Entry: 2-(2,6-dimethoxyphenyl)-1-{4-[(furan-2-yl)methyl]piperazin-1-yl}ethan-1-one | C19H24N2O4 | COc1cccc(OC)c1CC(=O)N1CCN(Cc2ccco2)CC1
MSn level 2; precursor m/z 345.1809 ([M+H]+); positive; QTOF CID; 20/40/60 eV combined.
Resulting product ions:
77.0386[0.07] [C6H5+] 81.0335[1.00] [C5H5O+] 85.0760[0.08] [C4H9N2+] 91.0544[0.45] [C7H7+] 93.0699[0.08] [C7H9+] 151.0759[0.62] [C9H11O2+] 167.1186[0.73] [C9H15N2O+] 345.1809[0.45] [C19H25N2O4+]
